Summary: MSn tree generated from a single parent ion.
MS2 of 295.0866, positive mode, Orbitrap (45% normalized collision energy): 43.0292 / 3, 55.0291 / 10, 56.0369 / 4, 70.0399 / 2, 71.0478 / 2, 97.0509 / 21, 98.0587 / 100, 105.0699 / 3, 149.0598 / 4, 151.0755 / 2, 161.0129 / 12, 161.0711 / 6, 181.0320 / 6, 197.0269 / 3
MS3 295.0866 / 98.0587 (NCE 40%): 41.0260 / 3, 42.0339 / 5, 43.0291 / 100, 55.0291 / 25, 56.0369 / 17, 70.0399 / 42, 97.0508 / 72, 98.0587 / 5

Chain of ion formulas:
C12H15N4O3S+, minus C9H9O3S gives C3H6N4+
Adduct: [M+H]+
Formula: C12H14N4O3S
Smiles: Cn1nncc1NS(=O)(=O)c1ccc2c(c1)CCCO2
